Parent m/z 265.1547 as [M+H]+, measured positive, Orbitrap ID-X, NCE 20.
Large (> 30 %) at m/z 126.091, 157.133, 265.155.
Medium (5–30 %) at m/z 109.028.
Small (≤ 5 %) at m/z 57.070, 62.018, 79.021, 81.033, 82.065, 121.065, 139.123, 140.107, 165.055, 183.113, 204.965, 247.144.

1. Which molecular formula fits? C14H20N2O3
2. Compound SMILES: CNC(=O)CC1CCN(C(=O)Cc2ccoc2)CC1
